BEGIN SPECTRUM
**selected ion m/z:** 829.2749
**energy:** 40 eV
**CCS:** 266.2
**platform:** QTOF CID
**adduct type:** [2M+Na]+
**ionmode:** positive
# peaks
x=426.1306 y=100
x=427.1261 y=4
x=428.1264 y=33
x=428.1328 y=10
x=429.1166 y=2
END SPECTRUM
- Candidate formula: C19H22ClN5O3
- Calc. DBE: 11
